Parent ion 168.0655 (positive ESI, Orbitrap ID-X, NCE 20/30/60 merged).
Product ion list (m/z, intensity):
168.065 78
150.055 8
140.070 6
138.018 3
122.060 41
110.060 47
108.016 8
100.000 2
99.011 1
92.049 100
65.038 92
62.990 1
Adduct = [M+H]+
Formula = C8H9NO3
Smiles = COc1cc(C)cnc1C(=O)O
